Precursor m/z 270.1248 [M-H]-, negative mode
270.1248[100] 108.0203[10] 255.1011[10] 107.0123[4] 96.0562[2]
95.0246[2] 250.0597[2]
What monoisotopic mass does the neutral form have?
271.1321
Formula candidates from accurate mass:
C15H17N3O2 (0.0 ppm), C7H19ClFN7O (-1.1 ppm), C7H21N5O4S (+2.4 ppm); 10 CHNOPSFCl formulas within 5 ppm
Empirical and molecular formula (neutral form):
C15H17N3O2
Product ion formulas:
255.1011 C14H13N3O2-, 108.0203 C4H2N3O-, 107.0123 C4HN3O-
Compound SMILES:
Cn1cc(NC(=O)c2cccc(C3CCOC3)c2)cn1
Proper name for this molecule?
N-(1-methyl-1H-pyrazol-4-yl)-3-(oxolan-3-yl)benzamide
Instrument:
Orbitrap ID-X, MSn scans merged into one pseudo-MS2
Which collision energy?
NCE 20/40/45/60 merged
